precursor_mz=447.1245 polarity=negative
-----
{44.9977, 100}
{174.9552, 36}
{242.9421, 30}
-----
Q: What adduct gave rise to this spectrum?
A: [M+HCOO]-
Q: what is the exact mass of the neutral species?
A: 402.1263
Q: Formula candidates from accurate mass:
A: C21H18N6OS (0.0 ppm), C14H24F2N2O7S (-2.3 ppm), C15H28FO7PS (-3.6 ppm), C12H23F5N2O5S (+3.8 ppm), C10H20F2N8O5S (+4.4 ppm); 88 CHNOPSFCl formulas within 5 ppm
Q: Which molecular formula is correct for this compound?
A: C21H18N6OS
Q: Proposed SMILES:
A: O=C(CSc1nnc2ccc(-c3cccnc3)nn12)N1CCCc2ccccc21
Q: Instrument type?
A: Orbitrap ID-X
Q: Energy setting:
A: NCE 20%
